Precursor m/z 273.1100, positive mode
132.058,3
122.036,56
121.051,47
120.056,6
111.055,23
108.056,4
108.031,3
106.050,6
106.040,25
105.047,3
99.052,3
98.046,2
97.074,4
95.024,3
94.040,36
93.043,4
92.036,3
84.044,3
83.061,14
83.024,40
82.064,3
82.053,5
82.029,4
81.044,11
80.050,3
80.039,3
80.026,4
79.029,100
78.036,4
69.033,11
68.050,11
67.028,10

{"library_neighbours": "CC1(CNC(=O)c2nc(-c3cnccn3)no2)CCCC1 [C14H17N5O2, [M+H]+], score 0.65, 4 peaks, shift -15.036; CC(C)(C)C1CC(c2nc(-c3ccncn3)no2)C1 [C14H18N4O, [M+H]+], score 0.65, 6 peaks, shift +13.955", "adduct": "[M+H]+", "formula": "C12H12N6O2", "fragments": "121.051 C5H5N4+; 111.055 C5H7N2O+; 83.061 C4H7N2+; 83.024 C3H3N2O+; 79.029 C4H3N2+", "name": "2-{5-[3-(3-methyl-1,2,4-oxadiazol-5-yl)propyl]-1,2,4-oxadiazol-3-yl}pyrazine", "smiles": "Cc1noc(CCCc2nc(-c3cnccn3)no2)n1", "instrument": "Bruker timsTOF Pro 2", "collision_energy": "60 eV", "ccs": "154.2"}
